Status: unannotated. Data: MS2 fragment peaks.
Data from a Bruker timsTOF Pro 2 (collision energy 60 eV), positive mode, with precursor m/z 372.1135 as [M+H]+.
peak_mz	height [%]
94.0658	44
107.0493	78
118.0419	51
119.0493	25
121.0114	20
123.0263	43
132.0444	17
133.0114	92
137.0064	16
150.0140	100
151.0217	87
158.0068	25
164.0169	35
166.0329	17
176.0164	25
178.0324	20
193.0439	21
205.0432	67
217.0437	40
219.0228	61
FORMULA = C17H17N5O3S
GROUPS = amide; phenol; benzene ring; thiazole
SMILES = CC1(Cn2cc(C(=O)Nc3nc(-c4cccc(O)c4)cs3)nn2)COC1
